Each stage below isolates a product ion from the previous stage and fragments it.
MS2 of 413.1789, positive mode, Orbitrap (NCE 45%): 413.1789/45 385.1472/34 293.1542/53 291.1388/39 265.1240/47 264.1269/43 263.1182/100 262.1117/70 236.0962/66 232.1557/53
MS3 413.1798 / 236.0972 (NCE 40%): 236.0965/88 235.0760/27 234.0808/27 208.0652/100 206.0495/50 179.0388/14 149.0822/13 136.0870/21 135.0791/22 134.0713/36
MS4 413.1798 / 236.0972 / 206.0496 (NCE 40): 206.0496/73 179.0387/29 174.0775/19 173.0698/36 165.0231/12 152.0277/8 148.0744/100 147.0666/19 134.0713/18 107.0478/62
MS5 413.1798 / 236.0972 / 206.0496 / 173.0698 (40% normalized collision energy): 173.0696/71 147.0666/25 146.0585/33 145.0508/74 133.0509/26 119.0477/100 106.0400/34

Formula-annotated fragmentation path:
C17H29N6O2S2+, minus C7H15NO2S gives C10H14N5S+, minus C2H6 gives C8H8N5S+, minus HS gives C8H7N5+
Question: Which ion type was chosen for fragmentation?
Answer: [M+H]+
Question: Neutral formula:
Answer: C17H28N6O2S2
Question: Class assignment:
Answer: Thioethers / Aryl thioethers
Question: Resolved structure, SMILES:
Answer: CCCCS(=O)(=O)N1CCc2c(c(-c3nnc(SCC)n3CC)nn2C)C1
